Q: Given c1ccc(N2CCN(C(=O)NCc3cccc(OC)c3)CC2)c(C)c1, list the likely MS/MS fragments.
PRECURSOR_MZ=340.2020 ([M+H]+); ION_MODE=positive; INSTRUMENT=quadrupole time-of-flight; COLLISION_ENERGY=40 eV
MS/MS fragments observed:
Product m/z,Intensity
91.0543,3
118.0656,3
119.0734,13
121.0652,13
132.0810,8
134.0970,93
175.1238,9
177.1395,100
203.1184,5
CCS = 178.3
